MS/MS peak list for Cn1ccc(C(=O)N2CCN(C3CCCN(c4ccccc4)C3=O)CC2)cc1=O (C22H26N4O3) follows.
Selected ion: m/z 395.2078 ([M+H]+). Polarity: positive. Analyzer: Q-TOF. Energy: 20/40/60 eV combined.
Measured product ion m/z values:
80.0496 8 C5H6N+
104.0494 5 C7H6N+
108.0452 8 C6H6NO+
136.0396 18 C7H6NO2+
138.1155 5 C8H14N2+
146.0971 100 C10H12N+
148.1122 12 C10H14N+
179.0819 7 C9H11N2O2+
187.0873 7 C11H11N2O+
205.0972 17 C11H13N2O2+
274.1551 55 C15H20N3O2+
367.2138 5 C21H27N4O2+
395.2077 95 C22H27N4O3+
